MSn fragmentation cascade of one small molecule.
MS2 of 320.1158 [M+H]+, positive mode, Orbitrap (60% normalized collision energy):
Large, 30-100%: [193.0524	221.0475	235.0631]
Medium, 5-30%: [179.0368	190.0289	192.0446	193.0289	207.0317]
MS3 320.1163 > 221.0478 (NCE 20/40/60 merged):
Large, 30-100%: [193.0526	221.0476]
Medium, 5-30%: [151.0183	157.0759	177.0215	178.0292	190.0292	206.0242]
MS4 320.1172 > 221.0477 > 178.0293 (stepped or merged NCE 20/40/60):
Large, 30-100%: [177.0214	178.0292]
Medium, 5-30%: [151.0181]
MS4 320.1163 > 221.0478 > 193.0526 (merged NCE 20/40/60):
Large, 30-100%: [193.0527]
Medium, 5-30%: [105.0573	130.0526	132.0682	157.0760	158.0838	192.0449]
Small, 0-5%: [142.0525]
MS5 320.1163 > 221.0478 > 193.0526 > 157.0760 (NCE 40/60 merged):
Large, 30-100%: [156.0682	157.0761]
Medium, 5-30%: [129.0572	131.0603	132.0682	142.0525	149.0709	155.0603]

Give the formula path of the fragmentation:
C16H19ClN3O2+ -(C5H9NO)-> C11H10ClN2O+ -(C2H3O)-> C9H7ClN2+
C16H19ClN3O2+ -(C5H9NO)-> C11H10ClN2O+ -(CO)-> C10H10ClN2+ -(ClH)-> C10H9N2+
- Best-fit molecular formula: C16H18ClN3O2
- Top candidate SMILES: COc1ccc2ncc(Cl)c(N(C)CC(=O)NC3CC3)c2c1
